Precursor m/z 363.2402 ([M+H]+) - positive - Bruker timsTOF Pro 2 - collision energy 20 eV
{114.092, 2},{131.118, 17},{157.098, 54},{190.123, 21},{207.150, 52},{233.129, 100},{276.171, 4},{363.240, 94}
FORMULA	C19H30N4O3
FRAGMENTS	233.129 C13H17N2O2+; 207.150 C12H19N2O+; 157.098 C7H13N2O2+
SMILES	COc1cccc(N2CCCC(NC(=O)NCCN3CCOCC3)C2)c1
